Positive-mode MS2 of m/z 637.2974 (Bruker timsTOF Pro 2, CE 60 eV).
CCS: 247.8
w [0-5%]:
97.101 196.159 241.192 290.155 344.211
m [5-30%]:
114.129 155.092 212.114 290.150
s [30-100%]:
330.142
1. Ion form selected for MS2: [2M+Na]+
2. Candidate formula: C15H21N3O4
3. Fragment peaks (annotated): 330.142 C15H21N3NaO4+; 290.150 C15H20N3O3+; 114.129 C7H16N+
4. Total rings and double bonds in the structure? 7
5. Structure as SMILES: CNC(=O)C1(COC)CCCN1C(=O)c1ccc(OC)nc1
6. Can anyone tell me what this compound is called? 2-(methoxymethyl)-1-(6-methoxypyridine-3-carbonyl)-N-methylpyrrolidine-2-carboxamide
